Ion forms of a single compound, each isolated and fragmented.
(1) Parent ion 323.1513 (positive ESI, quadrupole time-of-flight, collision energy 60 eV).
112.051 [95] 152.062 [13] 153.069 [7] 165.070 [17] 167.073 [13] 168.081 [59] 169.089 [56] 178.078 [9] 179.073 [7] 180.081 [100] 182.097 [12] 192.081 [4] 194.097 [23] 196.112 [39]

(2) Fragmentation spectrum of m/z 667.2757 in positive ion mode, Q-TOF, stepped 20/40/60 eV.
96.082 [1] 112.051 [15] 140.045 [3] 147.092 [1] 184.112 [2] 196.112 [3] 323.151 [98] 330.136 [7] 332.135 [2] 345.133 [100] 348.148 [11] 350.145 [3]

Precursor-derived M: 322.1440 from 323.1513 as [M+H]+, 322.1432 from 667.2757 as [2M+Na]+.
Question: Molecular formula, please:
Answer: C18H18N4O2
Question: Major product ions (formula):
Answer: from the [2M+Na]+ precursor, 345.133 C18H18N4NaO2+, 140.045 C5H6N3O2+, 112.051 C4H6N3O+
Question: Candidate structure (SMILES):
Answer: O=C(Cn1ncn(C)c1=O)N(C)c1ccccc1-c1ccccc1
